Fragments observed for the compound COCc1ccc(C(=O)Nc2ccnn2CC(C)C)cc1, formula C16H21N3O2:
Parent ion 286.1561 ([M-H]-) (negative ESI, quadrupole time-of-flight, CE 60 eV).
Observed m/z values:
81.0341; 10
94.0415; 31 = C4H4N3-
107.0125; 3
108.0209; 100 = C4H2N3O-
120.0204; 22 = C5H2N3O-
122.0710; 3 = C6H8N3-
140.0531; 3
156.0671; 3
158.0459; 7
199.0605; 4
211.0747; 16
228.0762; 2 = C12H10N3O2-
242.0919; 7 = C13H12N3O2-
